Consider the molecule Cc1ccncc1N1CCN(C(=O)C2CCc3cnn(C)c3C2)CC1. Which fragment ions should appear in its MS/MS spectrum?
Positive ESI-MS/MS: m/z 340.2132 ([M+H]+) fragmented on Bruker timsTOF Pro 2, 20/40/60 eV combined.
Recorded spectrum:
mz:77.0387 int:3
mz:83.0598 int:2
mz:92.0503 int:2
mz:93.0580 int:5
mz:94.0656 int:11
mz:108.0815 int:4
mz:118.0660 int:2
mz:119.0610 int:3
mz:120.0689 int:4
mz:121.0763 int:2
mz:133.0764 int:4
mz:135.0926 int:77
mz:163.0876 int:3
mz:178.1345 int:43
mz:340.2137 int:100
